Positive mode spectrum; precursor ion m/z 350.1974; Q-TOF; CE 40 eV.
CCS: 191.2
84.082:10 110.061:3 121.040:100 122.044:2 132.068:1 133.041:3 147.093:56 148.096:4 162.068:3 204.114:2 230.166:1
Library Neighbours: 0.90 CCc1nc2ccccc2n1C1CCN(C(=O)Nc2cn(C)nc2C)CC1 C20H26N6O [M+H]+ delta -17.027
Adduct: [M+H]+
Neutral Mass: 349.1903
Candidate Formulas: C20H23N5O (-0.4 ppm), C12H27F4N5S (-6.3 ppm), C14H27F4NO4 (+7.2 ppm), C16H29ClFN3O2 (-8.9 ppm); 27 CHNOPSFCl formulas within 10 ppm
Formula: C20H23N5O
Fragments: 147.093 C9H11N2+, 121.040 C6H5N2O+, 84.082 C5H10N+
Smiles: CCc1nc2ccccc2n1C1CCN(C(=O)Nc2ccncc2)CC1
